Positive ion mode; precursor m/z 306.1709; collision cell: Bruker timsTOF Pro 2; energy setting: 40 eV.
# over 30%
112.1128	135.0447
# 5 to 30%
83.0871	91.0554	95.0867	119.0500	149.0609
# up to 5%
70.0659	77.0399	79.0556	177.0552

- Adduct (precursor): [M+H]+
- Report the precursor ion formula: C17H24NO4+
- Which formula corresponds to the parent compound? C17H23NO4
- Can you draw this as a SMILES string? CC1(O)CCCN(C(=O)CCc2cccc3c2OCO3)CC1
